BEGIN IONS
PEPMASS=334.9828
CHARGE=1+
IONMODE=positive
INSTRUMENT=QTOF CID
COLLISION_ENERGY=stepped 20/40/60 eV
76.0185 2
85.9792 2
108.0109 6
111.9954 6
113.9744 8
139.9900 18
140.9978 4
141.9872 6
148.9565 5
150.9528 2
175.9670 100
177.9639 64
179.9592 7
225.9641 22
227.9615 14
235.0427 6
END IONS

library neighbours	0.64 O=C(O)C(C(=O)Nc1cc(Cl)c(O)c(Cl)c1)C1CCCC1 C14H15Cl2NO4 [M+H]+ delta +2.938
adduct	[M+H]+
formula	C9H10Cl2F2N2O3S
groups	aniline nitrogen, sulfonamide, benzene ring, aryl chloride
smiles	CN(C)S(=O)(=O)Nc1cc(Cl)c(OC(F)F)c(Cl)c1
name	{[3,5-dichloro-4-(difluoromethoxy)phenyl]sulfamoyl}dimethylamine
